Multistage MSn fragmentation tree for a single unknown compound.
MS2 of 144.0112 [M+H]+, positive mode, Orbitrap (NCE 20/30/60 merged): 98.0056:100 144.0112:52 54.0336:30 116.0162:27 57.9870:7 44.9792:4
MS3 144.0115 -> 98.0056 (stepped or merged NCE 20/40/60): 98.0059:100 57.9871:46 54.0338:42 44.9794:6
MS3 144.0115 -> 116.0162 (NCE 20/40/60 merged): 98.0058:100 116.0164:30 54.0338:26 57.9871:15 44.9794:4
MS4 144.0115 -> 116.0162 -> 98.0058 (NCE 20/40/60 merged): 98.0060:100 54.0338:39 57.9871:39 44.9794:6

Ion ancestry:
C5H6NO2S+ -(CH2O2)-> C4H4NS+
C5H6NO2S+ -(CO)-> C4H6NOS+ -(H2O)-> C4H4NS+
{"formula": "C5H5NO2S", "smiles": "O=C(O)Cc1nccs1"}
